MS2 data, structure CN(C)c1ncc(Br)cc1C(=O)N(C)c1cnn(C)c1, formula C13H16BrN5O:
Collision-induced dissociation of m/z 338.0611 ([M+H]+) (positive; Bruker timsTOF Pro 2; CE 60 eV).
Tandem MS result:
155.945 : 100 C5H3BrN+; 119.061 : 36 C7H7N2+; 157.961 : 20 C5H5BrN+; 76.019 : 16; 79.043 : 13; 198.987 : 12 C7H8BrN2+; 169.961 : 11 C6H5BrN+; 78.035 : 10;
93.058 : 10; 183.964 : 9 C6H5BrN2+; 171.976 : 8; 226.982 : 8 C8H8BrN2O+
